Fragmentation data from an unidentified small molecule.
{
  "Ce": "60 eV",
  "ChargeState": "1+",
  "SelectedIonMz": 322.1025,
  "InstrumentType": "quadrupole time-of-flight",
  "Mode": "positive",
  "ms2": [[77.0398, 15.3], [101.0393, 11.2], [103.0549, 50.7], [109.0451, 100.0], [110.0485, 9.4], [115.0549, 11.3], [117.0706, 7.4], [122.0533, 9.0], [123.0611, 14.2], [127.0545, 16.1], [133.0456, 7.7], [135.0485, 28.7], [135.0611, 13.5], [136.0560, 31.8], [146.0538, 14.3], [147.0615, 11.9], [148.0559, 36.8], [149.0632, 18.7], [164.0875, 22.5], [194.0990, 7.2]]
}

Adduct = [M+H]+
Fragments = 148.0559 C9H7FN+; 136.0560 C8H7FN+; 109.0451 C7H6F+
Diagnostic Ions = 109.0451 = fluorobenzyl
Formula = C15H16FN3O2S
Groups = amide, tertiary amine, benzene ring, morpholine, thiazole, aryl fluoride
Smiles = O=C(CN1CCOC(c2cccc(F)c2)C1)Nc1nccs1
